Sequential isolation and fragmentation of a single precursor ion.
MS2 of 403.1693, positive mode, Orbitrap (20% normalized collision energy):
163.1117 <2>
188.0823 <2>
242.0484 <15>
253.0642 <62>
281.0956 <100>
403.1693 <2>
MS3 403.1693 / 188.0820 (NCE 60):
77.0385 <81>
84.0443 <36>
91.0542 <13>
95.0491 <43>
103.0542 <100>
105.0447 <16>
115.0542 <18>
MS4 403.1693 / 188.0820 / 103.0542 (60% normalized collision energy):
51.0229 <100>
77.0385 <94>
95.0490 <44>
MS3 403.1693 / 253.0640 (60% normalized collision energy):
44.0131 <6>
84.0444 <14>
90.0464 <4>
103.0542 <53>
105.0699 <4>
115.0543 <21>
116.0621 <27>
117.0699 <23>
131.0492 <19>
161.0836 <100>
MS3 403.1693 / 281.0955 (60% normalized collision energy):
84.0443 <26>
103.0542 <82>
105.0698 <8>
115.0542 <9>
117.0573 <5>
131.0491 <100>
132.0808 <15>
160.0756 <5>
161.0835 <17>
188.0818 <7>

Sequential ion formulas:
C21H27N2O4S+, minus C10H14O gives C11H13N2O3S+
C21H27N2O4S+, minus C8H10O gives C13H17N2O3S+
How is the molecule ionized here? [M+H]+
What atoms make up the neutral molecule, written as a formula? C21H26N2O4S
Structure, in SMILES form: CCc1ccc(OCCCNS(=O)(=O)c2ccc(C3CNC(=O)C3)cc2)cc1
